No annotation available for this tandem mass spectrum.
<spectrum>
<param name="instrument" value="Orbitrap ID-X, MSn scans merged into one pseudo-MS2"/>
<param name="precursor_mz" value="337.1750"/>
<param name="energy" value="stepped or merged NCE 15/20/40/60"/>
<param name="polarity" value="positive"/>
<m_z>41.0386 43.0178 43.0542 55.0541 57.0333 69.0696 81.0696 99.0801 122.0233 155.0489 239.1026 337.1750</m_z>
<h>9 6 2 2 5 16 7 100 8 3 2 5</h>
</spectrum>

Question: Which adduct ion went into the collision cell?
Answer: [M+H]+
Question: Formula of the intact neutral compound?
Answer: C17H24N2O5
Question: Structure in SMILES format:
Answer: COC(=O)CCCNC(=O)c1ccc(OCC2CCOCC2)nc1
